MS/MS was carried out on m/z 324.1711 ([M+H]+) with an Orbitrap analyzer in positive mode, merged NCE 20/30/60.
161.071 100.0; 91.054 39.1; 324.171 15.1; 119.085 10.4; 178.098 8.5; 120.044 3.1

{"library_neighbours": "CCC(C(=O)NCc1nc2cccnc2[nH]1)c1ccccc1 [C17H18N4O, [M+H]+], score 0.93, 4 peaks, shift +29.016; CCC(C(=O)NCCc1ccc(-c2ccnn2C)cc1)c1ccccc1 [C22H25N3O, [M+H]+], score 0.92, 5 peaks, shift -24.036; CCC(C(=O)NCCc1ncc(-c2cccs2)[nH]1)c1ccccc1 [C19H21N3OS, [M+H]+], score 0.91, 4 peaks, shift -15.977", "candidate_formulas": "C19H21N3O2 (+1.4 ppm), C13H27Cl2N5 (-1.6 ppm), C17H26NO3P (-3.7 ppm), C9H22FN9OS (-4.3 ppm); 15 CHNOPSFCl formulas within 5 ppm", "formula": "C19H21N3O2", "groups": "amide; benzene ring; furan; pyrazole", "smiles": "CCC(C(=O)NCc1cc(-c2ccco2)n(C)n1)c1ccccc1"}
